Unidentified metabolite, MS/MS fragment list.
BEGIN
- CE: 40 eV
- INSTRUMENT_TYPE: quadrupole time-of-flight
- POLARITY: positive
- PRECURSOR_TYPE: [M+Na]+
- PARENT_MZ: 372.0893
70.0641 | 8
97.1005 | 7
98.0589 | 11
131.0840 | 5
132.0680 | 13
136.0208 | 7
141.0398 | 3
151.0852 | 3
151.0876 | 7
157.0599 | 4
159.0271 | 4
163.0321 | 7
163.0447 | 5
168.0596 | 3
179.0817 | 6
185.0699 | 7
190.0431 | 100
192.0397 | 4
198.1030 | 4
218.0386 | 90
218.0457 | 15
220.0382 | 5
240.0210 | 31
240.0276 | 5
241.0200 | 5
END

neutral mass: 349.0997
precursor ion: C18H15N5NaOS+
fragments: 241.0200 C11H5N4OS+; 190.0431 C9H8N3S+; 163.0321 C8H7N2S+; 132.0680 C8H8N2+
formula: C18H15N5OS
rdbe: 14
groups: thioether; benzene ring
smiles: Cc1ccc(-c2noc(CSc3nncn3-c3ccccc3)n2)cc1
name: 3-(4-methylphenyl)-5-{[(4-phenyl-4H-1,2,4-triazol-3-yl)sulfanyl]methyl}-1,2,4-oxadiazole
